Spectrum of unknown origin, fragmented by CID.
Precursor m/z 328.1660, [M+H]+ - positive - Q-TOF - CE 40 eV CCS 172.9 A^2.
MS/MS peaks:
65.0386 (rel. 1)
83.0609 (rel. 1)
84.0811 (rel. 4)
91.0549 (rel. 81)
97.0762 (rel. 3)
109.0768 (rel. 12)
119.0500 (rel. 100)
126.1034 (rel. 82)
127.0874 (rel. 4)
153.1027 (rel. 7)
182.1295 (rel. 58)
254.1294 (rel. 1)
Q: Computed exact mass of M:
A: 327.1583
Q: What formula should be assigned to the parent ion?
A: C18H22N3O3+
Q: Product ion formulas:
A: 182.1295 C9H16N3O+, 153.1027 C8H13N2O+, 127.0874 C6H11N2O+, 126.1034 C6H12N3+, 119.0500 C8H7O+, 109.0768 C6H9N2+, 91.0549 C7H7+, 84.0811 C5H10N+
Q: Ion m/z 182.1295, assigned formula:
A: C9H16N3O+
Q: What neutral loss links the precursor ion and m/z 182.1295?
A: C9H6O2
Q: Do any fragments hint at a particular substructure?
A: 91.0549 = benzyl/tropylium; 84.0811 = tetrahydropyridinium (piperidine type)
Q: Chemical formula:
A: C18H21N3O3
Q: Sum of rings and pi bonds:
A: 10
Q: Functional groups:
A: amide; benzene ring; piperidine
Q: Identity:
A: 1-(2,3-dihydro-1-benzofuran-3-carbonyl)-3-(5-ethyl-1,2,4-oxadiazol-3-yl)piperidine
Q: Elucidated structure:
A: CCc1nc(C2CCCN(C(=O)C3COc4ccccc43)C2)no1
